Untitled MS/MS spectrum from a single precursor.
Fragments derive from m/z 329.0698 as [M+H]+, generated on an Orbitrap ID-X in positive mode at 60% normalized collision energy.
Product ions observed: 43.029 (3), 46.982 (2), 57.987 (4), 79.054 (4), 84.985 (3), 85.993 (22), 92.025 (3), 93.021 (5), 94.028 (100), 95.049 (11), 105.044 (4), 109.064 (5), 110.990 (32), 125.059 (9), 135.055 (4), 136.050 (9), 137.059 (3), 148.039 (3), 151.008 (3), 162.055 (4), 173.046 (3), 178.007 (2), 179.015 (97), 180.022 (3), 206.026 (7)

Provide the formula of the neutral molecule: C15H12N4O3S
Structure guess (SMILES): COc1cccc(OCc2nn3c(-c4ccco4)nnc3s2)c1
